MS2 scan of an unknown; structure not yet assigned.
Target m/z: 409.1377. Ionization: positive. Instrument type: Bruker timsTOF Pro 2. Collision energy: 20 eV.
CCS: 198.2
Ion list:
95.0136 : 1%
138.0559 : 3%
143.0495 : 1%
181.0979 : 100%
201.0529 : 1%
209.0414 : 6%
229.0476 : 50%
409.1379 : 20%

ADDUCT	[M+H]+
FORMULA	C20H19F3N2O4
RDBE	11
GROUPS	amide, benzene ring, piperazine, furan, trifluoromethyl
SMILES	O=C(c1ccco1)N1CCN(C(=O)C2CC2c2ccc(OC(F)(F)F)cc2)CC1
